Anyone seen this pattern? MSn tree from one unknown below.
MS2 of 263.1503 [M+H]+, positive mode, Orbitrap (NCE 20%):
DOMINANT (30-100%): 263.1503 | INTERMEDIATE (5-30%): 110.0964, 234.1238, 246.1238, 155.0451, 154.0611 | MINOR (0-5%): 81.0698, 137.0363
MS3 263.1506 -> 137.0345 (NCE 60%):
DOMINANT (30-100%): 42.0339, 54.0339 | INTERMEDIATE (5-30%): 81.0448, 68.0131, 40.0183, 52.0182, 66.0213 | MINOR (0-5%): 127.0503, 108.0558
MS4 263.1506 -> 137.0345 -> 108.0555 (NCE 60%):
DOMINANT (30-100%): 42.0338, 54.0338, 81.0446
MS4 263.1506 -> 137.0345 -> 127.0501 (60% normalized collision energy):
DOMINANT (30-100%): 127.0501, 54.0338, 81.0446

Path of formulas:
C13H19N4O2+ -(C7H14N2)-> C6H5N2O2+
Formula	C13H18N4O2
Smiles	Cn1cc(C(=O)NC2CCNC23CCC3)ncc1=O
Name	N-{5-azaspiro[3.4]octan-8-yl}-4-methyl-5-oxo-4,5-dihydropyrazine-2-carboxamide
